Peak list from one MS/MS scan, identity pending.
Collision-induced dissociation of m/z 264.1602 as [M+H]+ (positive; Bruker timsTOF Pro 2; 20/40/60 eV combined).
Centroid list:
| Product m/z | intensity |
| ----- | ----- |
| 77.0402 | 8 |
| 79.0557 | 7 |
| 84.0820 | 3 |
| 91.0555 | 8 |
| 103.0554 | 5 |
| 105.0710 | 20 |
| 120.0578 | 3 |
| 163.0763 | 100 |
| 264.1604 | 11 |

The [M+H]+ assignment implies a neutral mass of 264.1602 - 1.0073 = 263.1529 Da.
9 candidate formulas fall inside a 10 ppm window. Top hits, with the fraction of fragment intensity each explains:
C8H21N7OS +0.4 ppm, 72%
C15H21NO3 +3.0 ppm, 100%
C9H22N5O2P +6.9 ppm, 74%
C8H18FN7O2 +8.8 ppm, 84%
Since C15H21NO3 explains more fragment intensity than any rival, it was chosen (+3.0 ppm, RDBE 6).
Given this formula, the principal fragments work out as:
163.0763 C10H11O2+, loss of C5H11NO
105.0710 C8H9+, loss of C7H13NO3
103.0554 C8H7+, loss of C7H15NO3
91.0555 C7H7+, loss of C8H15NO3
77.0402 C6H5+, loss of C9H17NO3; phenyl
Proposed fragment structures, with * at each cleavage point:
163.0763 *C(=O)c1cc(C)c(OC)c(C)c1
105.0710 *c1cc(C)c(*)c(C)c1
103.0554 *c1cc(C)c(*)c(C)c1
ID: COc1c(C)cc(C(=O)N2CCCC2CO)cc1C  FORMULA: C15H21NO3
